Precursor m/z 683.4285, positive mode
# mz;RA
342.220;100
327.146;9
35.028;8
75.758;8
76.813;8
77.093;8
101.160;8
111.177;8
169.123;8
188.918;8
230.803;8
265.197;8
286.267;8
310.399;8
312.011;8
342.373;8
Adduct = [2M+H]+
Formula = C20H27N3O2
Precursor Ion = C40H55N6O4+
Groups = amide, benzene ring, piperidine, imidazole
Smiles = CCOC1CC(C(=O)N2CCCC(Cn3cnc4ccccc43)C2)C1
Instrument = Bruker timsTOF Pro 2
Collision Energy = 60 eV
Ccs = 248.7
